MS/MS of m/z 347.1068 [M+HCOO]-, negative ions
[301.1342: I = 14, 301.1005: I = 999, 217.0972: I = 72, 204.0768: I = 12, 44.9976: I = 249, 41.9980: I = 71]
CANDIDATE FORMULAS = C16H18N2O2S (-1.0 ppm), C9H18N8S2 (-3.3 ppm), C13H19FN2O3S (-4.8 ppm); 25 CHNOPSFCl formulas within 5 ppm
FORMULA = C16H18N2O2S
SMILES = CCc1ccc(C(=O)NCCNC(=O)c2cccs2)cc1
INSTRUMENT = Orbitrap ID-X
COLLISION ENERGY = 20% (normalized)
